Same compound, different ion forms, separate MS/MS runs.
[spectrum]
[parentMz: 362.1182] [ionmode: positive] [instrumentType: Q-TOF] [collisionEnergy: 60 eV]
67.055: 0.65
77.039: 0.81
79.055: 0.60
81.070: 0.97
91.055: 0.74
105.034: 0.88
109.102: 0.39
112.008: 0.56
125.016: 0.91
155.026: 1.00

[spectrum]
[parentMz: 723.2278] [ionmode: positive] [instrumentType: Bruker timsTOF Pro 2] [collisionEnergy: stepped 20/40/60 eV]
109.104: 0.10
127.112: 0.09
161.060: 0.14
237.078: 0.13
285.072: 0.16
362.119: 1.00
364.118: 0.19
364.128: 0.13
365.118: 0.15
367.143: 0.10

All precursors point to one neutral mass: 361.1109 from 362.1182 as [M+H]+, 361.1103 from 723.2278 as [2M+H]+.
What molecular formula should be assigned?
C16H24ClNO4S
Note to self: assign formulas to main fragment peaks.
from the [2M+H]+ precursor, 362.119 C16H25ClNO4S+, 127.112 C8H15O+
Proposed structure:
COc1cc(C)c(S(=O)(=O)NC2CCOC(C(C)C)C2)cc1Cl
